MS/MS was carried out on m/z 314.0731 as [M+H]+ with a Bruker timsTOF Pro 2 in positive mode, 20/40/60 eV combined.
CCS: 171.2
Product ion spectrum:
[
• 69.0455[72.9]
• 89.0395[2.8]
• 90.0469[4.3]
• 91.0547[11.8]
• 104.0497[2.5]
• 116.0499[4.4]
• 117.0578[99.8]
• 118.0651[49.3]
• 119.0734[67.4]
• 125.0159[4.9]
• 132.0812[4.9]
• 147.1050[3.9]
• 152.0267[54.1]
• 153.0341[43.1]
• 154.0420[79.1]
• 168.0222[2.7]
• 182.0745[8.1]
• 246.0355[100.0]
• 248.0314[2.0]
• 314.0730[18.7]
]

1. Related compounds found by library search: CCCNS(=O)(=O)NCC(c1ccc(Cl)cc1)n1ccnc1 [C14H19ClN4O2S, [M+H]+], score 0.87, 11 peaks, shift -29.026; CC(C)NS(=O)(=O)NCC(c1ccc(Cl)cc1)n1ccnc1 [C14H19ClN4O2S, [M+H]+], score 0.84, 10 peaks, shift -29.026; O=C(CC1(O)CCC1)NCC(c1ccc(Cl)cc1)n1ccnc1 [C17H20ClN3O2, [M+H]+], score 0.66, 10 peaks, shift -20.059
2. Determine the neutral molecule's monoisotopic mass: 313.0652
3. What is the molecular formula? C13H16ClN3O2S
4. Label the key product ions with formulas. 246.0355 C10H13ClNO2S+, 154.0420 C8H9ClN+, 119.0734 C8H9N+, 117.0578 C8H7N+, 69.0455 C3H5N2+
5. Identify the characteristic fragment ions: 125.0159 = chlorobenzyl, 91.0547 = benzyl/tropylium
6. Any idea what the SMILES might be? CCS(=O)(=O)NCC(c1ccc(Cl)cc1)n1ccnc1
7. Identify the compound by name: N-[2-(4-chlorophenyl)-2-(1H-imidazol-1-yl)ethyl]ethane-1-sulfonamide
